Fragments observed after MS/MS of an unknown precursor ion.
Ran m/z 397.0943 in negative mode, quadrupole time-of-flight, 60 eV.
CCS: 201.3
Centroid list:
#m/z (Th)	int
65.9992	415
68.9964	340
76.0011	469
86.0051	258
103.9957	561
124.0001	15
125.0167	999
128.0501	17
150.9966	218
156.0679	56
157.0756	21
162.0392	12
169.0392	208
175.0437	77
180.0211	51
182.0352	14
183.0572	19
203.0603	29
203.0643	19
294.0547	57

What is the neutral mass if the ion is [M-H]-? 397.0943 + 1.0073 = 398.1016 Da.
199 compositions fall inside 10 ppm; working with C19H18ClF3N2O2 (+1.7 ppm; RDBE 10).
Peak-by-peak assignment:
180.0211 C9H7ClNO-, loss of C10H10F3NO
169.0392 C10H5N2O-, loss of C9H12ClF3O
156.0679 C10H8N2-, loss of C9H9ClF3O2
103.9957 C3F2NO-, loss of C16H17ClFNO
86.0051 C3HFNO-, loss of C16H16ClF2NO
76.0011 C2F2N-, loss of C17H17ClFNO2
68.9964 CF3-, loss of C18H17ClN2O2
Assigned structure CN(Cc1ccc(C(=O)NCC(F)(F)F)cc1)C(=O)Cc1ccc(Cl)cc1; molecular formula C19H18ClF3N2O2.
